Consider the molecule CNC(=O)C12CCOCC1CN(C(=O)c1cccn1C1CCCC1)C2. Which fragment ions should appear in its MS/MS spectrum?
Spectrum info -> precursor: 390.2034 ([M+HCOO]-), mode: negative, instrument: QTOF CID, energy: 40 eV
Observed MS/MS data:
{"msms": [[97.066,0.049,"C6H9O-"],[109.040,0.039,"C5H5N2O-"],[126.093,0.116,"C7H12NO-"],[154.086,0.088,"C8H12NO2-"],[177.102,0.193,"C10H13N2O-"],[189.103,0.400,"C11H13N2O-"],[201.102,0.058,"C12H13N2O-"],[257.166,1.000,"C16H21N2O-"],[269.166,0.501,"C17H21N2O-"],[276.135,0.030,"C14H18N3O3-"],[287.176,0.046,"C17H23N2O2-"],[344.198,0.213,"C19H26N3O3-"]]}
CCS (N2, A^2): 191.7
